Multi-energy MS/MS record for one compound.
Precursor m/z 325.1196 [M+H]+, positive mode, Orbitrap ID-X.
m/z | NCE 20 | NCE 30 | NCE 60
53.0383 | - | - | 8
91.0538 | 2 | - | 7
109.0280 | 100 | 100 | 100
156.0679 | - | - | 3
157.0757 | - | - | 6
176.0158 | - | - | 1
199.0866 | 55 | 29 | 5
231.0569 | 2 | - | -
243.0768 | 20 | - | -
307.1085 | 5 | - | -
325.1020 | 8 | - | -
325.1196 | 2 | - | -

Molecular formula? C18H16N2O4. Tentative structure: Cc1ccc(C(=O)Nc2ccccc2NC(=O)c2ccc(C)o2)o1.
